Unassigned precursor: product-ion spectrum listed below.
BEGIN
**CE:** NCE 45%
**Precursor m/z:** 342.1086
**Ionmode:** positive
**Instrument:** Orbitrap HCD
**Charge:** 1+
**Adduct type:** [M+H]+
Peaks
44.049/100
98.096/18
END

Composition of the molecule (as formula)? C15H17F2N3O2S. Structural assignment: CN(CC1(C)COC1)C(=O)Nc1cccc2nc(C(F)F)sc12. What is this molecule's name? 1-[2-(difluoromethyl)-1,3-benzothiazol-7-yl]-3-methyl-3-[(3-methyloxetan-3-yl)methyl]urea.
